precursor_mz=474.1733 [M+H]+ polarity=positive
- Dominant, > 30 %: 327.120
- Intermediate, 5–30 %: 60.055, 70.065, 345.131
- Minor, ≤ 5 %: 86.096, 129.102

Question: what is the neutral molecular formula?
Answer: C20H23N7O7
Question: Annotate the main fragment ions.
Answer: 345.131 C15H17N6O4+, 327.120 C15H15N6O3+
Question: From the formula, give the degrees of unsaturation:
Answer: 13
Question: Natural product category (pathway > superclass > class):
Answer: Alkaloids > Pseudoalkaloids > pteridine alkaloids
Question: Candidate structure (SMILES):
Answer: Nc1nc(=O)c2c([nH]1)NCC(CNc1ccc(C(=O)NC(CCC(=O)O)C(=O)O)cc1)N2C=O
Question: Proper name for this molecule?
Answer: Calcium levofolinate
Question: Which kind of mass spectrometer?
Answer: Orbitrap ID-X
Question: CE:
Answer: NCE 20
